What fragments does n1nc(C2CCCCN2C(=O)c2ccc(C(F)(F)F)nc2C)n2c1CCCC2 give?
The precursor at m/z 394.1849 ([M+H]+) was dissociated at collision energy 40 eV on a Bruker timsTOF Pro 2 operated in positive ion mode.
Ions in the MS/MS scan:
124.0874 58 C6H10N3+
160.0377 9 C7H5F3N+
188.0324 100 C8H5F3NO+
271.1057 8 C13H14F3N2O+
311.1126 9
394.1859 23 C19H23F3N5O+
